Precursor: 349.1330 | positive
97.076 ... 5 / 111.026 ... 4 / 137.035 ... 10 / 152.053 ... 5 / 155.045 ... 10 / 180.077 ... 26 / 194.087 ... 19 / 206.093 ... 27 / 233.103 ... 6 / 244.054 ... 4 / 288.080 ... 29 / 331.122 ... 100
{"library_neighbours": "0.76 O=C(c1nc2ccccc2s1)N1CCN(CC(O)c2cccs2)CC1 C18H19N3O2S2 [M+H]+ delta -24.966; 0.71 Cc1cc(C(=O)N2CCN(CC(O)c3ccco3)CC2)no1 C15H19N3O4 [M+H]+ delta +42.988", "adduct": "[M+H]+", "formula": "C16H20N4O3S", "precursor_ion": "C16H21N4O3S+", "smiles": "Cn1nc(C(=O)N2CCN(CC(O)c3cccs3)CC2)ccc1=O", "instrument": "Orbitrap ID-X", "collision_energy": "NCE 30%"}
